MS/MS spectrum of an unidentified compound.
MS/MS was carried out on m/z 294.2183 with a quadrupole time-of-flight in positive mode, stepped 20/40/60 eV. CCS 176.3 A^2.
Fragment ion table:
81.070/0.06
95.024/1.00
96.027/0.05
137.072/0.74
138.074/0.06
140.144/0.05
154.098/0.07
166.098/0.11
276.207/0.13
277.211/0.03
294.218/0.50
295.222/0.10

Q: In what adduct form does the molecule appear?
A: [M+H]+
Q: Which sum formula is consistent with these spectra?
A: C16H27N3O2
Q: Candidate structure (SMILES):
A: C1CCCC(C(CO)CNC(=O)c2ccn(C(C)C)n2)C1
